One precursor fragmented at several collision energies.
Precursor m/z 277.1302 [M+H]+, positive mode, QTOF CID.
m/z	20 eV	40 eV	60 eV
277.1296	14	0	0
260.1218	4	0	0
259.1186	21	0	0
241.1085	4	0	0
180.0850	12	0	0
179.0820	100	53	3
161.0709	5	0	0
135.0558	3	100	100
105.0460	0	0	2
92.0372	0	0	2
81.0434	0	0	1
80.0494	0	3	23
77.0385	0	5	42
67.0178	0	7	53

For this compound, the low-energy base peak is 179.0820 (C9H11N2O2+) and the high-energy base peak is 135.0558 (C7H7N2O+).
FRAGMENTS	259.1186 C13H15N4O2+, 179.0820 C9H11N2O2+, 135.0558 C7H7N2O+, 67.0178 C4H3O+
FORMULA	C13H16N4O3
SMILES	CC1Cc2c(C(=O)NCc3ccon3)n[nH]c2C(C)O1
